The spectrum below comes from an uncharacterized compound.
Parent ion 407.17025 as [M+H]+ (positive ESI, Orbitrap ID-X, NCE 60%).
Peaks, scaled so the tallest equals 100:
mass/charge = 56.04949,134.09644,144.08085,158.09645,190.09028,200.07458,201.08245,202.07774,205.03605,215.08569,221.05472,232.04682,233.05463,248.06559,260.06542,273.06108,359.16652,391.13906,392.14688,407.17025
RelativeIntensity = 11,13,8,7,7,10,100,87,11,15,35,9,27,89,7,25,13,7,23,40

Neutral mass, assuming [M+H]+: 407.17025 - 1.0073 = 406.1630 Da.
Formula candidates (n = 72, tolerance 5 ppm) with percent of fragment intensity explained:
C23H23FN4S +0.6 ppm, 100%
C16H31N4O2PS2 +0.9 ppm, 93%
C15H19FN10O3 +1.0 ppm, 97%
C13H21F3N10S +1.5 ppm, 94%
Same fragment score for C23H23FN4S and C15H19FN10O3; reported formula C23H23FN4S (error +0.6 ppm, RDBE 14).
Main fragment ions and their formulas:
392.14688 C22H21FN4S+, loss of a methyl radical (CH3)
391.13906 C22H20FN4S+, loss of CH4
273.06108 C13H10FN4S+, loss of C10H14
260.06542 C13H11FN3S+, loss of C10H13N
134.09644 C9H12N+, loss of C14H12FN3S
Bond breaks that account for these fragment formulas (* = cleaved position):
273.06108 *Nc1nc(-c2ccc(-n3cnc(C)c3)c(F)c2)cs1
260.06542 *c1nc(-c2ccc(-n3cnc(C)c3)c(F)c2)cs1
Our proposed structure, CCc1cc(Nc2nc(-c3ccc(-n4cnc(C)c4)c(F)c3)cs2)c(C)cc1C, matches the formula C23H23FN4S.
